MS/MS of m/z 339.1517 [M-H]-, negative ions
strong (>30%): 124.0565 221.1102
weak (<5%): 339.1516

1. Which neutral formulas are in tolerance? C20H21FN2O2 (+0.8 ppm), C12H25FN4O4S (+2.7 ppm), C13H18F2N8O (+5.3 ppm), C14H26ClFN2O4 (+7.2 ppm); 43 CHNOPSFCl formulas within 10 ppm
2. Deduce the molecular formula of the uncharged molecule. C20H21FN2O2
3. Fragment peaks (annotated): 221.1102 C12H14FN2O-, 124.0565 C7H7FN-
4. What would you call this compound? N-(5-fluoro-2-methylphenyl)-1-(2-phenylacetyl)pyrrolidine-2-carboxamide
5. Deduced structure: Cc1ccc(F)cc1NC(=O)C1CCCN1C(=O)Cc1ccccc1
6. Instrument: Bruker timsTOF Pro 2
7. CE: 20/40/60 eV combined
8. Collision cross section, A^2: 182.3
